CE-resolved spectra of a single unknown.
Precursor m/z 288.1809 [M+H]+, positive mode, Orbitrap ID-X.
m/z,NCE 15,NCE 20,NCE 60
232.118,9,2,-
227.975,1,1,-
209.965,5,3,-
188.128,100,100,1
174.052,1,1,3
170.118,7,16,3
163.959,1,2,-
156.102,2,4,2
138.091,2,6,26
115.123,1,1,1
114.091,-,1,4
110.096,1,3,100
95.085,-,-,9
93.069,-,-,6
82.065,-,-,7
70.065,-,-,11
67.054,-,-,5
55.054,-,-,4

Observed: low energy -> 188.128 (C9H18NO3+) base peak; high energy -> 110.096 (C7H12N+) base peak.
FORMULA	C14H25NO5
NAME	N-Boc-dolaproine-methyl
SMILES	CC(C(=O)OC)C(O)C1CCCN1C(=O)OC(C)(C)C
